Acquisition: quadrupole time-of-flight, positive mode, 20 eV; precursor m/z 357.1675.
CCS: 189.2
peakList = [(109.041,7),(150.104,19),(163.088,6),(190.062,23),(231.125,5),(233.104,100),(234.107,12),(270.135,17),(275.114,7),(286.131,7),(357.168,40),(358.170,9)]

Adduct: [M+H]+
Candidate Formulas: C17H20N6O3 (+1.5 ppm), C17H28N2O2S2 (+2.8 ppm), C14H24N6O3S (-8.0 ppm); 67 CHNOPSFCl formulas within 10 ppm
Formula: C17H20N6O3
Fragments: 275.114 C13H15N4O3+, 233.104 C11H13N4O2+, 190.062 C9H8N3O2+, 150.104 C8H12N3+, 109.041 C5H5N2O+
Smiles: Cc1oc(-c2cnn(C)c2)nc1C(=O)N1CCOC(c2cnn(C)c2)C1
Name: 2-(1-methyl-1H-pyrazol-4-yl)-4-[5-methyl-2-(1-methyl-1H-pyrazol-4-yl)-1,3-oxazole-4-carbonyl]morpholine
